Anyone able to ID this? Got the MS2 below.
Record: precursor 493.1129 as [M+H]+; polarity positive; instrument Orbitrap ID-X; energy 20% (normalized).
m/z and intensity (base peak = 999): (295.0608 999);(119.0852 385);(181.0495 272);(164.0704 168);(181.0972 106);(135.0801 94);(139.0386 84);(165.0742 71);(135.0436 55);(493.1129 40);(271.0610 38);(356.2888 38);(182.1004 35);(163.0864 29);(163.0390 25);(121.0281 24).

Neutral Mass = 492.1056
Precursor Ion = C26H21O10+
Fragments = 295.0608 C17H11O5+, 181.0495 C9H9O4+, 135.0436 C8H7O2+
Formula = C26H20O10
Rdbe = 17
Class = Phenylpropanoids and polyketides > 2-arylbenzofuran flavonoids
Np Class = Shikimates and Phenylpropanoids; Lignans
Groups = carboxylic acid; ester; phenol; benzene ring; furan
Smiles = O=C(C=Cc1ccc(O)c2oc(-c3ccc(O)c(O)c3)cc12)OC(Cc1ccc(O)c(O)c1)C(=O)O
Name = Salvianolic acid C
Main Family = Lamiaceae
